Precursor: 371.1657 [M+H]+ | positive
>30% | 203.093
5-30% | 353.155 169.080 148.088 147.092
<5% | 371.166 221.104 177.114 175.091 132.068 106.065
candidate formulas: C13H26N2O10 (-0.9 ppm), C18H22N6OS (+2.3 ppm), C17H27ClN4OS (-2.7 ppm), C17H24ClFN4O2 (+3.4 ppm), C23H24F2S (+4.7 ppm); 82 CHNOPSFCl formulas within 10 ppm
formula: C18H22N6OS
neutral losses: H2O (water) to 353.155
smiles: Cc1nn(C)c(C)c1-c1cc(C(=O)Nc2nc3c(s2)CCCCC3)[nH]n1
instrument: Bruker timsTOF Pro 2
collision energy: 40 eV
ccs: 198.9
